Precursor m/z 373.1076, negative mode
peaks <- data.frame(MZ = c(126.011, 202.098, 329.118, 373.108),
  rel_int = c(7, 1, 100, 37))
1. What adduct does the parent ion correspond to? [M-H]-
2. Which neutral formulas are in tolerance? C18H19ClN4O3 (+0.8 ppm), C16H23F5S2 (-3.4 ppm), C10H19F5N2O7 (+9.7 ppm); 131 CHNOPSFCl formulas within 10 ppm
3. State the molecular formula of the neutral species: C18H19ClN4O3
4. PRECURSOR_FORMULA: C18H18ClN4O3-
5. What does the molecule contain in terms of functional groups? carboxylic acid, amide, tertiary amine, benzene ring, pyridine, piperazine, aryl chloride
6. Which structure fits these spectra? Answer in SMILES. O=C(CN1CCN(c2cccc(C(=O)O)n2)CC1)Nc1ccc(Cl)cc1
7. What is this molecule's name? 6-(4-{[(4-chlorophenyl)carbamoyl]methyl}piperazin-1-yl)pyridine-2-carboxylic acid
8. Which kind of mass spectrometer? Bruker timsTOF Pro 2
9. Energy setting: 20 eV
10. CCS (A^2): 188.2
